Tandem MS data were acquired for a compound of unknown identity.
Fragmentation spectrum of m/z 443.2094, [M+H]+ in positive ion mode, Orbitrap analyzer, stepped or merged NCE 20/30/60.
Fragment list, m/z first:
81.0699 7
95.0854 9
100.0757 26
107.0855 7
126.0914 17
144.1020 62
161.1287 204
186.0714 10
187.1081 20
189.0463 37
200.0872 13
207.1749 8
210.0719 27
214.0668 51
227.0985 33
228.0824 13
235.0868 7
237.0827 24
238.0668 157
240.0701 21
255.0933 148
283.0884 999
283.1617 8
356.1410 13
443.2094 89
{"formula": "C23H27FN4O4", "smiles": "Cc1[nH]c(C=C2C(=O)Nc3ccc(F)cc32)c(C)c1C(=O)NCC(O)CN1CCOCC1"}
